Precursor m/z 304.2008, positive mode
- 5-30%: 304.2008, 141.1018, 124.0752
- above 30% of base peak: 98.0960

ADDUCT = [M+H]+
CANDIDATE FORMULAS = C12H25F4N3O (+0.5 ppm), C12H26ClN7 (-1.0 ppm), C10H22FN9O (+1.3 ppm), C17H25N3O2 (-3.8 ppm); 5 CHNOPSFCl formulas within 5 ppm
FORMULA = C17H25N3O2
FRAGMENTS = 141.1018 C7H13N2O+; 124.0752 C7H10NO+; 98.0960 C6H12N+
RDBE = 7
SMILES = CCCOc1ccc(C=NNC(=O)CN2CCCCC2)cc1
INSTRUMENT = Orbitrap ID-X
COLLISION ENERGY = 30% (normalized)
